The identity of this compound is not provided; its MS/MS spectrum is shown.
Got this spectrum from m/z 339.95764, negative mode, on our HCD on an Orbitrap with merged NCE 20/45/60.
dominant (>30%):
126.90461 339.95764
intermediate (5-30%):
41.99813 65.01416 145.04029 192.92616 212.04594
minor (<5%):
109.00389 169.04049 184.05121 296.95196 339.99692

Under [M-H]-, neutral M equals 339.95764 + 1.0073 = 340.9649 Da.
Elemental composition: C11H8IN3O2, -3.5 ppm, RDBE 9.
How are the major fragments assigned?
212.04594 C11H6N3O2-, loss of hydrogen iodide (HI)
192.92616 C3H2IN2-, loss of C8H5NO2
126.90461 I-, loss of C11H7N3O2; iodide
65.01416 C3HN2-, loss of C8H6INO2
41.99813 CNO-, loss of C10H7IN2O; cyanate
All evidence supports C11H8IN3O2 with the connectivity O=C(Nc1[nH]c(=O)ncc1I)c1ccccc1.
